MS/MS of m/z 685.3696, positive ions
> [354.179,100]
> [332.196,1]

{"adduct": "[2M+Na]+", "formula": "C18H25N3O3", "instrument": "Bruker timsTOF Pro 2", "collision_energy": "20 eV", "ccs": "253.9"}
